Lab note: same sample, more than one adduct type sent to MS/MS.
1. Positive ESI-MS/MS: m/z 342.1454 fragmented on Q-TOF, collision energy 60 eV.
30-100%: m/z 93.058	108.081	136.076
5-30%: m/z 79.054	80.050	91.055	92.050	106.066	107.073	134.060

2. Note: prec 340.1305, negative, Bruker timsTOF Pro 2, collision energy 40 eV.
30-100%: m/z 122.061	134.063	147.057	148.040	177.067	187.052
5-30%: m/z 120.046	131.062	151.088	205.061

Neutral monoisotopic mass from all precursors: 341.1381 from 342.1454 as [M+H]+, 341.1378 from 340.1305 as [M-H]-.
What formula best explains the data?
C18H19N3O4
What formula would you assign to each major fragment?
from the [M+H]+ precursor, 136.076 C8H10NO+, 108.081 C7H10N+, 106.066 C7H8N+, 93.058 C6H7N+, 80.050 C5H6N+
What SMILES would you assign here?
Cc1cc(C)c(CNC(=O)CN2C(=O)COc3ccccc32)c(=O)[nH]1
